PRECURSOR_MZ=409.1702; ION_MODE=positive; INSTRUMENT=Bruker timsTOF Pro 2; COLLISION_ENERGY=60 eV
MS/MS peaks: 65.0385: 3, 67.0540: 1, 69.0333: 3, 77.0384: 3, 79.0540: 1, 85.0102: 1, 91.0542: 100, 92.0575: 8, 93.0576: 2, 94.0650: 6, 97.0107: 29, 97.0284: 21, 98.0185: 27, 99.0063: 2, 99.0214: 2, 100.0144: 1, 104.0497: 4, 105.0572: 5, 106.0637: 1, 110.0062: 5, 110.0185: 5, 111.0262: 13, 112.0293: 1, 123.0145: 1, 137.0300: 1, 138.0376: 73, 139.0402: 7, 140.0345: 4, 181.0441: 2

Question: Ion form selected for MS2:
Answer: [M+H]+
Question: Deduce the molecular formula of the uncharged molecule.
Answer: C22H24N4O2S
Question: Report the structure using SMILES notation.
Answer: O=C(NCc1nc(C2CC2)cs1)C1CCOC1c1cnn(Cc2ccccc2)c1
